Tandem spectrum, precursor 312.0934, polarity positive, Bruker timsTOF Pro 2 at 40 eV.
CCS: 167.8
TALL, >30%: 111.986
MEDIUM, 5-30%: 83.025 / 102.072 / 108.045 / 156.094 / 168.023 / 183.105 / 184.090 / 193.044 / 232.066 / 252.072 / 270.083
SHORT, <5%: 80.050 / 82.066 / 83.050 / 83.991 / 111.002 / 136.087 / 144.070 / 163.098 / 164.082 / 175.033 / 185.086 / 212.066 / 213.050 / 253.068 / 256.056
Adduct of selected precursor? [M+H]+. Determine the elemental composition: C12H14FN5O2S. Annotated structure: Cc1nnc(N2CC(F)CC2CNC(=O)c2cscn2)o1.
